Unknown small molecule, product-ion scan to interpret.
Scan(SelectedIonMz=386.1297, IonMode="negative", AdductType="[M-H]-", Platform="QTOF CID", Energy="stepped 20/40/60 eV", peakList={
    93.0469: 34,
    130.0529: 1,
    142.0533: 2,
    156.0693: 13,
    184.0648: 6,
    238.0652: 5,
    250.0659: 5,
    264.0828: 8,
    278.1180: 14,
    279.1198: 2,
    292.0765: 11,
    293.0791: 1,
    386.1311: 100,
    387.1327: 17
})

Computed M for [M-H]-: 386.1297 + 1.0073 = 387.1370
formula_candidates=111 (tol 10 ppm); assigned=C18H21N5O3S; error=+1.2 ppm; rdbe=11
Fragment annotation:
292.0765 C13H14N3O3S-, loss of C5H6N2
264.0828 C12H14N3O2S-, loss of C6H6N2O
250.0659 C11H12N3O2S-, loss of C7H8N2O
238.0652 C10H12N3O2S-, loss of C8H8N2O
93.0469 C5H5N2-, loss of C13H15N3O3S
Substructures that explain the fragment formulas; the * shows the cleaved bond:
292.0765 *C(=O)CCc1nc2cc(S(=O)(=O)N(C)C)ccc2n1C
264.0828 *CCc1nc2cc(S(=O)(=O)N(C)C)ccc2n1C
250.0659 *Cc1nc2cc(S(=O)(=O)N(C)C)ccc2n1C
238.0652 *c1nc2cc(S(=O)(=O)N(C)C)ccc2n1C
Spectrum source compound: CN(C)S(=O)(=O)c1ccc2c(c1)nc(CCC(=O)Nc1cccnc1)n2C, C18H21N5O3S.
